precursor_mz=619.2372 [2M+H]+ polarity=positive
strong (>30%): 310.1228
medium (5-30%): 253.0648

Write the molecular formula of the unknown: C14H19N3O3S
Instrument: Bruker timsTOF Pro 2
CE: 20 eV
CCS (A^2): 229.2
